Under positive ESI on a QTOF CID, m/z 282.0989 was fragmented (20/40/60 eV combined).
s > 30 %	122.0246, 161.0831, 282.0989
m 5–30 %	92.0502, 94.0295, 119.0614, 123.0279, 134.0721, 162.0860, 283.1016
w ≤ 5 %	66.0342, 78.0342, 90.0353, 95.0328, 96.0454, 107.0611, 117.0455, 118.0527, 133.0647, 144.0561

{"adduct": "[M+H]+", "formula": "C14H11N5O2", "smiles": "O=C(Nc1cccc(-c2nnc[nH]2)c1)c1ccc(O)nc1", "name": "6-hydroxy-N-[3-(4H-1,2,4-triazol-3-yl)phenyl]pyridine-3-carboxamide"}
